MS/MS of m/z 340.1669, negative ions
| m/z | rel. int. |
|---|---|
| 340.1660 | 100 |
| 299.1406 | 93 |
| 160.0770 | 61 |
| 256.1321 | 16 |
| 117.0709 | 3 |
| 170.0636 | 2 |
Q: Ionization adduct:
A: [M-H]-
Q: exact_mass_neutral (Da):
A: 341.1739
Q: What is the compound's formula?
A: C19H23N3O3
Q: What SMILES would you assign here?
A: Cc1noc(C(NC(=O)c2cccc3c2CCC3)C2CCOCC2)n1
Q: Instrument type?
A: Bruker timsTOF Pro 2
Q: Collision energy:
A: 20 eV
Q: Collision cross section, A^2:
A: 190.3
